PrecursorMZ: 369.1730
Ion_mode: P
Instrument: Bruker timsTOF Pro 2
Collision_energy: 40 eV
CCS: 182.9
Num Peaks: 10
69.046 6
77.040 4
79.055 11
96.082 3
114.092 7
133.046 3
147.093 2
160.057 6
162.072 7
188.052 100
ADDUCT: [M+H]+
FORMULA: C20H21FN4O2
SMILES: O=C(NC1CC(Cn2cccn2)CC1O)c1c[nH]cc1-c1ccccc1F
